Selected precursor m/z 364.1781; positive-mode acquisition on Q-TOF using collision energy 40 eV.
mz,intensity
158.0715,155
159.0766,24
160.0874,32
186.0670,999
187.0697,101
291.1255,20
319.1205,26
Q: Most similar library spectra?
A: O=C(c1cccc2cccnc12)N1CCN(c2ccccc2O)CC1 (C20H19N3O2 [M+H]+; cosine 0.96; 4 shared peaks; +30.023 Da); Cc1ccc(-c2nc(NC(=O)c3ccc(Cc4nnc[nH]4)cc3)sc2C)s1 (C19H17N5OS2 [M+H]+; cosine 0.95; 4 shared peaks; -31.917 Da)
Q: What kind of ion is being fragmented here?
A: [M+H]+
Q: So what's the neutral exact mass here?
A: 363.1695
Q: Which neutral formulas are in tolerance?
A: C13H27F2NO8 (+1.0 ppm), C10H28ClFN7O2P (-1.8 ppm), C20H21N5O2 (+3.6 ppm); 52 CHNOPSFCl formulas within 10 ppm
Q: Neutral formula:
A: C20H21N5O2
Q: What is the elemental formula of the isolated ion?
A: C20H22N5O2+
Q: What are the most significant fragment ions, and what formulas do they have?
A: 186.0670 C10H8N3O+, 160.0874 C9H10N3+, 158.0715 C9H8N3+
Q: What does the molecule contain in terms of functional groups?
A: amide; benzene ring
Q: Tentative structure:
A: C(=O)(Nc1ccc(CC(=O)N(C)C)cc1)c1ccc(-c2nnc(C)[nH]2)cc1
